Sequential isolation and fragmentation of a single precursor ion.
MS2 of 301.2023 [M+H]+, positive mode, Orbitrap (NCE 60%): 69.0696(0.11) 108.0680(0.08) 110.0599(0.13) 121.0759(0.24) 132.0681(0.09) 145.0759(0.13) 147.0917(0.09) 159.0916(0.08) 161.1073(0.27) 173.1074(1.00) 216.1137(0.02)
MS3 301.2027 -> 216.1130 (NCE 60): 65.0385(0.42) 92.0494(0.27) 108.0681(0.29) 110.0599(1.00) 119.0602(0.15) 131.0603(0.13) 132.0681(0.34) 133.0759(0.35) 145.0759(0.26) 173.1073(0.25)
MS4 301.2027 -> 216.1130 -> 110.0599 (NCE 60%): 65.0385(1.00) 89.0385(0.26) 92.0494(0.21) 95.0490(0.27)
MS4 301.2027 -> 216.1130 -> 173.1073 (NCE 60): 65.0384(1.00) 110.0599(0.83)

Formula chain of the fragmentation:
C17H25N4O+ -(C5H11N)-> C12H14N3O+ -(C6H6N2)-> C6H8NO+
C17H25N4O+ -(C5H11N)-> C12H14N3O+ -(CHNO)-> C11H13N2+
Q: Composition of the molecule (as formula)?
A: C17H24N4O
Q: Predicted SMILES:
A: c1ccc2c(n1)N1CCCC1CN(C(=O)NC(C)C1CC1)C2
